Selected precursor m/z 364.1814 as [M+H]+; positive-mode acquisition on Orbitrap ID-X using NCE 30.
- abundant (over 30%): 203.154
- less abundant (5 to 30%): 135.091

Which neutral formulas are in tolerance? C12H20F3N9O (-0.5 ppm), C12H28F2N3O5P (+1.8 ppm), C14H24ClF2N7 (-2.4 ppm), C17H25N5O2S (+3.4 ppm), C9H21F4N9O2 (-3.6 ppm); 26 CHNOPSFCl formulas within 5 ppm
Candidate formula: C17H25N5O2S
Major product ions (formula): 203.154 C13H19N2+; 135.091 C8H11N2+
Predicted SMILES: Cn1cnc(S(=O)(=O)NCc2nn(C3CCCC3)c3c2CCCC3)c1
